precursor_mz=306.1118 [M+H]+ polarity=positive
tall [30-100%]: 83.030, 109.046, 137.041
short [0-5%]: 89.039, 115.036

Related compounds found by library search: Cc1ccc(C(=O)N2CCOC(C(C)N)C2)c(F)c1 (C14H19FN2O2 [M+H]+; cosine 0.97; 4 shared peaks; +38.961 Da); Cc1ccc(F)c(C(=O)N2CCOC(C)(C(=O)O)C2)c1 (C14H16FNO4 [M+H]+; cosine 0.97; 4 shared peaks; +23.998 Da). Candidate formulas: C11H19N3O5S (-0.1 ppm), C13H16N5O2P (+1.2 ppm), C14H15F4NO2 (+2.1 ppm); 49 CHNOPSFCl formulas within 10 ppm. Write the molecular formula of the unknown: C14H15F4NO2. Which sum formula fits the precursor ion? C14H16F4NO2+. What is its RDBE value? 6. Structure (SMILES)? Cc1ccc(F)c(C(=O)N2CCC(O)(C(F)(F)F)CC2)c1. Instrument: Bruker timsTOF Pro 2. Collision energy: 60 eV. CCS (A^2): 162.5.
